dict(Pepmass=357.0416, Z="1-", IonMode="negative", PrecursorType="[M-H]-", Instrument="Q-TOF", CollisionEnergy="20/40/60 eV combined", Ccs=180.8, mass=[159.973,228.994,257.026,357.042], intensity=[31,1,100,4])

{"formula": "C15H16Cl2N2O4", "name": "4-{2-[(3,5-dichlorophenyl)carbamoyl]pyrrolidin-1-yl}-4-oxobutanoic acid", "smiles": "O=C(O)CCC(=O)N1CCCC1C(=O)Nc1cc(Cl)cc(Cl)c1"}
